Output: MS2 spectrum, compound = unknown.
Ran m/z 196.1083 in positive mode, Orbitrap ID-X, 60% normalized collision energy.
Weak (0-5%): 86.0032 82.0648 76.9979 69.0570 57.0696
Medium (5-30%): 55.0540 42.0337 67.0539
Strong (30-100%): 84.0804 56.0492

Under [M+H]+, neutral M equals 196.1083 - 1.0073 = 195.1010 Da.
2 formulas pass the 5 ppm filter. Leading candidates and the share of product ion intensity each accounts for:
C9H13N3O2 +1.3 ppm, 98%
C6H14FN3O3 -4.6 ppm, 95%
On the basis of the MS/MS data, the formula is C9H13N3O2 (+1.3 ppm; 5 rings and double bonds).
Sub-formulas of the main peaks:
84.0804 C5H10N+, loss of C4H4N2O2; tetrahydropyridinium (piperidine type)
67.0539 C5H7+, loss of C4H7N3O2
56.0492 C3H6N+, loss of C6H8N2O2
55.0540 C4H7+, loss of C5H7N3O2
42.0337 C2H4N+, loss of C7H10N2O2
Fragment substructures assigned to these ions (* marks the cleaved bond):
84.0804 *C1CCCNC1
The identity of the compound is C(=O)(O)c1ccn(C2CCCNC2)n1, formula C9H13N3O2.
